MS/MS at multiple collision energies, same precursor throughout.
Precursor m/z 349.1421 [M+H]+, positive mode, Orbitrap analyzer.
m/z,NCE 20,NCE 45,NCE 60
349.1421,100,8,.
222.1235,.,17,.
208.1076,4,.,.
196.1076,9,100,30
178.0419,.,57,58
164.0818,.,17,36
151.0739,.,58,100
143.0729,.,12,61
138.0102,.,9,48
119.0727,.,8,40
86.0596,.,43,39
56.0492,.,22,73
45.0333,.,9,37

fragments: 222.1235 C11H16N3O2+; 196.1076 C9H14N3O2+; 178.0419 C10H9ClN+; 164.0818 C8H10N3O+; 143.0729 C10H9N+; 138.0102 C7H5ClN+; 119.0727 C8H9N+; 56.0492 C3H6N+
formula: C17H21ClN4O2
smiles: COCc1nc(OC)cc(N2CCN(c3cccc(Cl)c3)CC2)n1
